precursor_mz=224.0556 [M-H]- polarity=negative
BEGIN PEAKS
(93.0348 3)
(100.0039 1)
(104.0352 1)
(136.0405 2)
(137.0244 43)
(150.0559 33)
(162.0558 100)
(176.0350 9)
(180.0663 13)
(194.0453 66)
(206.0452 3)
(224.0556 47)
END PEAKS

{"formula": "C10H11NO5", "precursor_ion": "C10H10NO5-", "fragments": "194.0453 C9H8NO4-, 180.0663 C9H10NO3-, 176.0350 C9H6NO3-, 162.0558 C9H8NO2-, 150.0559 C8H8NO2-", "neutral_losses": "CH2O (formaldehyde) to 194.0453, CO2 (carbon dioxide) to 180.0663", "class": "Benzoic acids and derivatives", "smiles": "O=C(NC(CO)C(=O)O)c1ccccc1O", "name": "Madurastatin B2", "reported_from": "Actinomadura madurae", "instrument": "Orbitrap ID-X", "collision_energy": "NCE 20%"}
